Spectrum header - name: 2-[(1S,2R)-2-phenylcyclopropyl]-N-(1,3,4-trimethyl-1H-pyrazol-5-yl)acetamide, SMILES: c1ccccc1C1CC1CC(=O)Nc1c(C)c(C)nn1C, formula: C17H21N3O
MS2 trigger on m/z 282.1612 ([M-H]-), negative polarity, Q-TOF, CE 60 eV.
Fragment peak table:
	109.065 | 100%
	122.072 | 42% "C6H8N3-"
	124.090 | 16%
	120.055 | 13% "C6H6N3-"
	93.046 | 13% "C5H5N2-"
	134.072 | 8% "C7H8N3-"
	129.071 | 8% "C10H9-"
	119.052 | 7%
	115.054 | 7% "C9H7-"
	103.054 | 6% "C8H7-"
	133.065 | 6%
	68.051 | 4% "C4H6N-"
Collision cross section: 175.9
